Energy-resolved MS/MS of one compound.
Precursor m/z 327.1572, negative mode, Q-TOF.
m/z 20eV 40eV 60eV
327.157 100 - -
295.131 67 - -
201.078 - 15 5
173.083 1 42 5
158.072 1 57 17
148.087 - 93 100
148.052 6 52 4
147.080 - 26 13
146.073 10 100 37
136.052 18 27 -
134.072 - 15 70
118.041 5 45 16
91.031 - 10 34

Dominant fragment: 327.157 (C16H19N6O2-) at low energy, 148.087 (C8H10N3-) at high energy.
Adduct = [M-H]-
Formula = C16H20N6O2
Smiles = COC1CC(c2nc(C3CC3)n[nH]2)N(C(=O)c2cnc(C)cn2)C1
